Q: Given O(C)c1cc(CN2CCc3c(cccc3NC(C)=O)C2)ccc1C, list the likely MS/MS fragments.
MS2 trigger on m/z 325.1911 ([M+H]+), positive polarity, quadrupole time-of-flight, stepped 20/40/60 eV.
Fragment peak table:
s (> 30 %): 135.0813 [C9H11O+] | m (5–30 %): 77.0397 [C6H5+], 91.0548 [C7H7+], 103.0548 [C8H7+], 105.0706 [C8H9+], 120.0577 [C8H8O+], 189.1031 [C11H13N2O+], 325.1917 [C20H25N2O2+] | w (≤ 5 %): 79.0553 [C6H7+], 92.0625 [C7H8+], 147.0926 [C9H11N2+], 191.1187 [C11H15N2O+]
CCS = 182.3
